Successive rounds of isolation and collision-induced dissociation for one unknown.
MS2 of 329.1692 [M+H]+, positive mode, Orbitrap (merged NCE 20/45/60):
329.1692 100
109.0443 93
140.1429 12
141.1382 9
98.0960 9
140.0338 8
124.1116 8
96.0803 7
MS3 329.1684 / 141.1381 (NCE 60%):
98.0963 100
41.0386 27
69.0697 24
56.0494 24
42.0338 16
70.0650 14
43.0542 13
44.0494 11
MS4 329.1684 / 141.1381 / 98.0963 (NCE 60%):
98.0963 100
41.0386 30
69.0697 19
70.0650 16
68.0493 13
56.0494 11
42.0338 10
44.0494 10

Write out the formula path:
C16H26FN2O2S+, minus C8H9FO2S gives C8H17N2+, minus C2H5N gives C6H12N+
Elemental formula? C16H25FN2O2S. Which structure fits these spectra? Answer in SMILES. CC(C)N1CCC(CNS(=O)(=O)Cc2ccc(F)cc2)CC1.
